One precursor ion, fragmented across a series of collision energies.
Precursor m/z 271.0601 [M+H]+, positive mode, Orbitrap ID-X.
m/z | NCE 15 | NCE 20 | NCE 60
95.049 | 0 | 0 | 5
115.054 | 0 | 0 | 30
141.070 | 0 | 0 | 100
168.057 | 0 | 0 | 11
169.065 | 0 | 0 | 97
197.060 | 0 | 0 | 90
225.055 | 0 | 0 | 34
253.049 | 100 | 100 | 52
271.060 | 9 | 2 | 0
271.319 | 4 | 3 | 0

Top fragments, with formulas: 253.049 C15H9O4+; 225.055 C14H9O3+; 197.060 C13H9O2+
Which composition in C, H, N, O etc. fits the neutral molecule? C15H10O5
Structure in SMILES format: Cc1cc(O)c2c(=O)c3c(O)cccc3c(=O)oc2c1
Q: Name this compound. Alternaphenol B
